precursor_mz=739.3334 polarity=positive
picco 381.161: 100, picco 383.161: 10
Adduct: [2M+Na]+
Formula: C20H26N2O2S
Instrument: Bruker timsTOF Pro 2
Collision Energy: 60 eV
Ccs: 278.8
